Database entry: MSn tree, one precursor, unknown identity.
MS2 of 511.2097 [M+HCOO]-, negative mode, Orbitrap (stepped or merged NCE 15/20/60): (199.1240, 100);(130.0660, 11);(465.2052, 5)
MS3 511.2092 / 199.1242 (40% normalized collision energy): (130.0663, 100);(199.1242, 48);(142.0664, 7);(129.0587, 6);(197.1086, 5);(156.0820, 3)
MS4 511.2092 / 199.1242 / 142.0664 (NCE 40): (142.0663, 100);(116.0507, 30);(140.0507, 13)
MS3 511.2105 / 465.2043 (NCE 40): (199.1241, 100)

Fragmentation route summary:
C28H27N6O4-, minus C15H12N4O4 gives C13H15N2-, minus C3H7N gives C10H8N-
C28H27N6O4-, minus CH2O2 gives C27H25N6O2-
FORMULA	C27H26N6O2
SMILES	O=C(Nc1cccc(Cn2nc3ccccn3c2=O)c1)N1CCCC(c2cc3ccccc3[nH]2)C1
